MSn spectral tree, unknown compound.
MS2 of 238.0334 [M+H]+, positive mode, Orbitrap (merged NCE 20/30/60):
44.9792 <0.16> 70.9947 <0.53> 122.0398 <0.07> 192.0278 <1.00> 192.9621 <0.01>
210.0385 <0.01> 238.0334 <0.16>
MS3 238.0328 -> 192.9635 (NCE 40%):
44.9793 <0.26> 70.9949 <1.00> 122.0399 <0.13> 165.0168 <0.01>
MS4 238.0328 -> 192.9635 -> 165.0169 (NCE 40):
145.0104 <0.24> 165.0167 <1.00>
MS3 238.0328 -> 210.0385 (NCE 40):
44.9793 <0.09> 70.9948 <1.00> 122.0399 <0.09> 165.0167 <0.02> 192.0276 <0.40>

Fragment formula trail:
C11H9FNO2S+ -(CO)-> C10H9FNOS+
- Which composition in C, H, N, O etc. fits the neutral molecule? C11H8FNO2S
- 2D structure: O=C(O)Cc1csc(-c2ccc(F)cc2)n1
